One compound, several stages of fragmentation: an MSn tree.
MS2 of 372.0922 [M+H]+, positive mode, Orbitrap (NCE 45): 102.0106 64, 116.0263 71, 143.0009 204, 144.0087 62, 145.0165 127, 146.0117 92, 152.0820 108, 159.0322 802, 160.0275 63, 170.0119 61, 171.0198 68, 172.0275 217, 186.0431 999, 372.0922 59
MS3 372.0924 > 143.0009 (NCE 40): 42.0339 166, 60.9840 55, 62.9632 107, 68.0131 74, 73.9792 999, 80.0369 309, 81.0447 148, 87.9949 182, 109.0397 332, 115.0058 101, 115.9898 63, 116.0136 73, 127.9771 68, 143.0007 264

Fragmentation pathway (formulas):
C16H17ClF2N3O3+ -(C11H13F2NO2)-> C5H4ClN2O+
FORMULA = C16H16ClF2N3O3
SMILES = C1CN(c2nc(OC)ncc2Cl)CC(c2ccc(OC(F)F)cc2)O1
